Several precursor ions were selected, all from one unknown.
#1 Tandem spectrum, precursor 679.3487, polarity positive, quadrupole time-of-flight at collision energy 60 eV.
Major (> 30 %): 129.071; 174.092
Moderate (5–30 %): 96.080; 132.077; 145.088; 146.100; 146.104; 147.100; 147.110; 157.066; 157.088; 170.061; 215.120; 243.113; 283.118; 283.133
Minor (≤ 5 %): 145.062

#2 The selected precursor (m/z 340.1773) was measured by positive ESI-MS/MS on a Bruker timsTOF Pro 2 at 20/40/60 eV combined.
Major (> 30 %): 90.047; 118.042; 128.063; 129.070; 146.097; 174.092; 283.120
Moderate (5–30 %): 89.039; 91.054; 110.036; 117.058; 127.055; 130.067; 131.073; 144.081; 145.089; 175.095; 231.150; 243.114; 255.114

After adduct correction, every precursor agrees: 339.1707 from 679.3487 as [2M+H]+, 339.1700 from 340.1773 as [M+H]+.
1. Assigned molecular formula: C18H21N5O2
2. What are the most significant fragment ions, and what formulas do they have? from the [M+H]+ precursor, 283.120 C15H15N4O2+; 174.092 C11H12NO+; 146.097 C10H12N+; 129.070 C10H9+; 128.063 C10H8+
3. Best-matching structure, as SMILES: C1CC1N(Cc1ccc(C(=O)NC2CC2)cc1)C(=O)c1n[nH]nc1C
